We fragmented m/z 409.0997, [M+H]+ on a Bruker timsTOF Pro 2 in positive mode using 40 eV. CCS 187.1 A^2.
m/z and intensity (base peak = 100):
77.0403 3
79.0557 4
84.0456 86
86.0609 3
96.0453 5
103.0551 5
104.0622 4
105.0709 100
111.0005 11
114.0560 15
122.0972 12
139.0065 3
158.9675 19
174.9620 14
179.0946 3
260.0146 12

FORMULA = C19H21ClN2O4S
SMILES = O=C(NCCc1ccccc1)C1CN(S(=O)(=O)c2ccccc2Cl)CCO1
